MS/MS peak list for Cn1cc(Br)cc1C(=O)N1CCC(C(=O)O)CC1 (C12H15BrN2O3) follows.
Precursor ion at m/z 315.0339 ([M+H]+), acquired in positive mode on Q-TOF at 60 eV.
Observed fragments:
# major, above 30% of base peak
79.0418 [C5H5N+]; 130.9494; 157.9613 [C5H5BrN+]; 185.9559 [C6H5BrNO+]
# moderate, 5-30%
84.0810 [C5H10N+]
# minor, below 5%
78.0327 [C5H4N+]; 81.0335 [C5H5O+]
Ion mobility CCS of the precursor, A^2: 163.3
